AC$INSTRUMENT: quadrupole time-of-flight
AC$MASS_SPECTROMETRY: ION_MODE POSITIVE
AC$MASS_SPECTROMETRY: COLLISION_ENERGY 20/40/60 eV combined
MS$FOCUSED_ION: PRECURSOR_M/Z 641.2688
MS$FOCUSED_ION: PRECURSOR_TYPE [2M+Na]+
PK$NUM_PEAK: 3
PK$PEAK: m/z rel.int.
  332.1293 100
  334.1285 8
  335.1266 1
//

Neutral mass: 309.1399
Give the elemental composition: C16H23NO3S
Give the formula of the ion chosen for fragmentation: C32H46N2NaO6S2+
What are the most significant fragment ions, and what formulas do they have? 332.1293 C16H23NNaO3S+
